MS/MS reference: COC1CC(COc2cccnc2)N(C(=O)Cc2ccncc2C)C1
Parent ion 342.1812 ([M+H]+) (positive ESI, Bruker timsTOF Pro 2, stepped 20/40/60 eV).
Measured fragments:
1) 247.145 (100) (C14H19N2O2+)
2) 82.065 (18) (C5H8N+)
3) 161.102 (12)
4) 106.066 (8) (C7H8N+)
5) 134.059 (8)
6) 77.040 (7) (C6H5+)
7) 176.133 (6) (C11H16N2+)
8) 342.188 (3) (C19H24N3O3+)
